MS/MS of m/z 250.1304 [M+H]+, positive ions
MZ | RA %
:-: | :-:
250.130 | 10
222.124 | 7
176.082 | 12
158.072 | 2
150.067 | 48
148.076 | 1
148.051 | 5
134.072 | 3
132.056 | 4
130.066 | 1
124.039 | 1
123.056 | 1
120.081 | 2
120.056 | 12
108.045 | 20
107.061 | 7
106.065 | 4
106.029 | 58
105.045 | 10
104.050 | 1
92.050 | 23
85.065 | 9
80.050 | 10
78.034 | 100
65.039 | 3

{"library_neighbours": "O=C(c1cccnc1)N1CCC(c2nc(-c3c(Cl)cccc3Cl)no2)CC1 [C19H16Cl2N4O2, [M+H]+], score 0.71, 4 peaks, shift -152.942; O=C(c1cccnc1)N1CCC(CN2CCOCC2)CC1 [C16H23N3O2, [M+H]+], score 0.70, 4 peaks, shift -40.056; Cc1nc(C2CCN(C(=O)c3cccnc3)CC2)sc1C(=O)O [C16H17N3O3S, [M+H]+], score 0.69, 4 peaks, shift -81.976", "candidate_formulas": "C11H15N5O2 (+2.2 ppm), C8H16FN5O3 (-2.4 ppm), C10H19NO6 (+7.6 ppm); 8 CHNOPSFCl formulas within 10 ppm", "formula": "C11H15N5O2", "fragments": "85.065 C5H9O+, 80.050 C5H6N+, 78.034 C5H4N+", "rdbe": "7", "name": "1-ethoxy-3-[5-(pyridin-2-yl)-1H-1,2,3,4-tetrazol-1-yl]propan-2-ol", "smiles": "n1ccccc1-c1nnnn1CC(O)COCC", "instrument": "Bruker timsTOF Pro 2", "collision_energy": "20/40/60 eV combined", "ccs": "160.8"}
